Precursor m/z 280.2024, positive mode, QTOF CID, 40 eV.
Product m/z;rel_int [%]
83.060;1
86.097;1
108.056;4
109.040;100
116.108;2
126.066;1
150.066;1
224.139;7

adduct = [M+H]+
formula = C15H25N3O2
precursor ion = C15H26N3O2+
fragments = 224.139 C11H18N3O2+; 109.040 C5H5N2O+; 108.056 C5H6N3+
smiles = Cc1c(C(=O)NC2COCC2(C)C)cnn1C(C)(C)C
